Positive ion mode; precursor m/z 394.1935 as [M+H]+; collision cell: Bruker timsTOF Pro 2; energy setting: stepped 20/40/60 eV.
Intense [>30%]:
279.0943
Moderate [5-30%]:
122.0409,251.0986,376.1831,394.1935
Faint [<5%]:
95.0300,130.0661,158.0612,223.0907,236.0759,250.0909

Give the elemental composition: C23H24FN3O2. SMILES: Cc1cccc(-c2nn(-c3ccc(F)cc3)cc2C(=O)N2CCC(C)(O)CC2)c1.
